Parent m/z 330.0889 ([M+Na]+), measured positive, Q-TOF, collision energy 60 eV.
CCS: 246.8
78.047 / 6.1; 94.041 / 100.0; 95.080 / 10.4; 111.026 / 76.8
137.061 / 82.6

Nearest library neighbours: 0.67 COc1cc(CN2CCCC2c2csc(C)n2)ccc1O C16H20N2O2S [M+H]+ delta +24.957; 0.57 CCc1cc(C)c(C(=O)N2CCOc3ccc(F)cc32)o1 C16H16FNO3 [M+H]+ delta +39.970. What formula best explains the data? C14H17N3O3S. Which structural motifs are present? amide; morpholine; thiophene. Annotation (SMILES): Cc1nnc(C2CN(C(=O)C(C)c3cccs3)CCO2)o1. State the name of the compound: 1-[2-(5-methyl-1,3,4-oxadiazol-2-yl)morpholin-4-yl]-2-(thiophen-2-yl)propan-1-one.
